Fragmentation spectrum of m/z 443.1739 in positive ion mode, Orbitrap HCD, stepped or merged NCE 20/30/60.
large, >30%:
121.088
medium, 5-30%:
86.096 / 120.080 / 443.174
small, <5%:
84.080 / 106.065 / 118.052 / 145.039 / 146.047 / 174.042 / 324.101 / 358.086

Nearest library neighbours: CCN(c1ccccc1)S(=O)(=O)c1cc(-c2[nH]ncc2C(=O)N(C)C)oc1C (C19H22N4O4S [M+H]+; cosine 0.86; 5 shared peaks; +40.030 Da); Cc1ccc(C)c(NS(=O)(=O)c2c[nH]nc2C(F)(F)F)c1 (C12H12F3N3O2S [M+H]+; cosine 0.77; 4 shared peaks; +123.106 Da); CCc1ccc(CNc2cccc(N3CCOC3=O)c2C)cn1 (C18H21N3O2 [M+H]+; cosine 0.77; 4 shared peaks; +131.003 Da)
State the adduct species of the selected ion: [M+H]+
Anyone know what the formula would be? C22H26N4O4S
What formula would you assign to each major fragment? 121.088 C8H11N+, 120.080 C8H10N+, 86.096 C5H12N+
Characteristic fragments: 84.080 = tetrahydropyridinium (piperidine type)
Equivalents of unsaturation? 12
What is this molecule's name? N,2-DIMETHYL-N-(4-METHYLPHENYL)-5-[4-(PIPERIDINE-1-CARBONYL)-1H-PYRAZOL-5-YL]FURAN-3-SULFONAMIDE
Structure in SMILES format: c1c(-c2[nH]ncc2C(=O)N2CCCCC2)oc(C)c1S(=O)(=O)N(C)c1ccc(C)cc1
